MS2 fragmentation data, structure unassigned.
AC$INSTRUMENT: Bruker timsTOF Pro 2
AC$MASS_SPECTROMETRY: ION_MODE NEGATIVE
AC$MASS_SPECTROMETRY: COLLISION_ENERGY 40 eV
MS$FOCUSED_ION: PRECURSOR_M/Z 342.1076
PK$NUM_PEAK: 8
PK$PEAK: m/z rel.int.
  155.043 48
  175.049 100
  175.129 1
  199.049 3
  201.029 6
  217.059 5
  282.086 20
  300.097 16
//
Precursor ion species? [M-H]-. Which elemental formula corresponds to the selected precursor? C15H15F3N3O3-. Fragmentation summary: 300.097 C13H13F3N3O2-; 282.086 C13H11F3N3O-; 217.059 C9H8F3N2O-; 199.049 C9H6F3N2-; 175.049 C7H6F3N2-; 155.043 C7H5F2N2-. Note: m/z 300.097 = C13H13F3N3O2-. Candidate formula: C15H16F3N3O3. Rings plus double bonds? 8. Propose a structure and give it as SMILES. CC(=O)Nc1ccc(C(F)(F)F)cc1NC(=O)CN1CCCC1=O.
